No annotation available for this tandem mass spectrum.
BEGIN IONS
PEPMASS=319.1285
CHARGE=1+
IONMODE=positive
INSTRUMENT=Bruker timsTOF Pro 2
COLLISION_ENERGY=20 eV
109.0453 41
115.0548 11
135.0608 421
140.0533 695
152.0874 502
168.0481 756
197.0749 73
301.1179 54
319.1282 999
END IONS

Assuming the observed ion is [M+H]+, M is 319.1285 - 1.0073 = 318.1212 Da.
Filtering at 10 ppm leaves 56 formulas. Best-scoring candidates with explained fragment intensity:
C14H20F2N2O2S -0.4 ppm, 100%
C17H19FN2OS +3.2 ppm, 100%
C9H15FN8O4 +3.8 ppm, 100%
C14H17F3N2O3 +6.6 ppm, 100%
Fragment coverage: C17H19FN2OS equals C9H15FN8O4. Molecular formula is C17H19FN2OS (+3.2 ppm, RDBE 9).
My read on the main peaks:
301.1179 C17H18FN2S+, loss of water (H2O)
197.0749 C9H13N2OS+, loss of C8H7F
168.0481 C8H10NOS+, loss of C9H10FN
152.0874 C9H11FN+, loss of C8H9NOS
140.0533 C7H10NS+, loss of C10H10FNO
135.0608 C9H8F+, loss of C8H12N2OS
109.0453 C7H6F+, loss of C10H14N2OS; fluorobenzyl
This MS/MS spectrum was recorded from CC(C)c1nc(CC(=O)NC2CC2c2ccc(F)cc2)cs1, which has the formula C17H19FN2OS.
